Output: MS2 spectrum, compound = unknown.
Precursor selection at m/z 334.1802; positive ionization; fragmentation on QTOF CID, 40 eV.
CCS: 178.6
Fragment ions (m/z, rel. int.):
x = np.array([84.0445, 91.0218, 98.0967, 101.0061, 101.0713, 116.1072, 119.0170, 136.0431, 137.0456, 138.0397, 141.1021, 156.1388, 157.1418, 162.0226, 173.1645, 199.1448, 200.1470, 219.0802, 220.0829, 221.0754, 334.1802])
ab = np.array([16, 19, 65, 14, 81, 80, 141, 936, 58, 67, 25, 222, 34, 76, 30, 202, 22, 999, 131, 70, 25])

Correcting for [M+H]+, the parent compound comes out at 334.1802 - 1.0073 = 333.1729 Da.
Searched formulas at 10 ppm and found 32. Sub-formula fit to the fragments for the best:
C13H25FN5O2P -0.2 ppm, 56%
C12H21F2N7O2 +1.3 ppm, 89%
C14H27N3O4S +2.1 ppm, 89%
C15H20FN7O +4.8 ppm, 83%
Fragments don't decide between C14H27N3O4S and C12H21F2N7O2 here. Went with C14H27N3O4S (+2.1 ppm, RDBE 3).
Taking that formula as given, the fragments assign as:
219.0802 C8H15N2O3S+, loss of C6H13NO
199.1448 C10H19N2O2+, loss of C4H9NO2S
156.1388 C9H18NO+, loss of C5H10N2O3S
136.0431 C4H10NO2S+, loss of C10H18N2O2
119.0170 C4H7O2S+, loss of C10H21N3O2
Compound: CC1CN(C(C)CNC(=O)NC2CCS(=O)(=O)C2)CC(C)O1; Formula: C14H27N3O4S
